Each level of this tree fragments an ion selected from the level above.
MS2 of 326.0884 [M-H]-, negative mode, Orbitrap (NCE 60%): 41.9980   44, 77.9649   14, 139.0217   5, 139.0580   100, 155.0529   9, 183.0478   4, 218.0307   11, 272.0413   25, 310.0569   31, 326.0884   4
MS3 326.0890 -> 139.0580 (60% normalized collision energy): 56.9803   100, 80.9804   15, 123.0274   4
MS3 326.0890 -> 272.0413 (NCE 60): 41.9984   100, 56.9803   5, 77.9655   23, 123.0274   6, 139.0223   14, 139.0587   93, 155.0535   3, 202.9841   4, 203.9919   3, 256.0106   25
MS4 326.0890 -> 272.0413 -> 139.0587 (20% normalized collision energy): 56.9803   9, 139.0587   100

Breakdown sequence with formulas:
C15H20NO3S2- -(C7H9NO3S)-> C8H11S-
C15H20NO3S2- -(C4H6)-> C11H14NO3S2- -(C3H3NO3S)-> C8H11S-
1. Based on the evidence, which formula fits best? C15H21NO3S2
2. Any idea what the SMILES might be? CC(C)(C)c1ccc(S(=O)(=O)NC(=O)C2CC=CCC2)s1
